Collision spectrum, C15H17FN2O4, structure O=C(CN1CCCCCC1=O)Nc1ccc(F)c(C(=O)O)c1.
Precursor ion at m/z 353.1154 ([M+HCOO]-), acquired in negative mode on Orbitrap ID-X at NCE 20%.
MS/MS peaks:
1) (237.0710, 0.021)
2) (263.1195, 1.000) [C14H16FN2O2-]
3) (307.0732, 0.054)
4) (307.1096, 0.286) [C15H16FN2O4-]
